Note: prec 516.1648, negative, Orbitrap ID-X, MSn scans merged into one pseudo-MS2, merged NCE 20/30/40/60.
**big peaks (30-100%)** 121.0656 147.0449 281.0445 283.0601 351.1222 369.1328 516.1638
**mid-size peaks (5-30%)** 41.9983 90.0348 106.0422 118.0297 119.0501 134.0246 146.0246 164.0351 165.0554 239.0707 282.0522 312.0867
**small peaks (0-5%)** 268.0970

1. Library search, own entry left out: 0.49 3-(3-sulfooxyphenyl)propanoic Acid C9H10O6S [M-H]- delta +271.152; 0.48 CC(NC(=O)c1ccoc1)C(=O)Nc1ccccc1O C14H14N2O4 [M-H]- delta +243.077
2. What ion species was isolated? [M-H]-
3. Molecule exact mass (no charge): 517.1737
4. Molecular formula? C29H27NO8
5. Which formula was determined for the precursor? C29H26NO8-
6. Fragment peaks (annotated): 369.1328 C21H21O6-, 351.1222 C21H19O5-, 283.0601 C16H11O5-, 281.0445 C16H9O5-, 165.0554 C9H9O3-, 147.0449 C9H7O2-, 134.0246 C7H4NO2-, 121.0656 C8H9O-
7. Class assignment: Benzenoids > Benzene and substituted derivatives > Benzophenones
8. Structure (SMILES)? O=C(O)CCc1cc(C(=O)c2ccc(OC3CCCC3)cc2O)ccc1OCc1ccc2c(=O)[nH]oc2c1
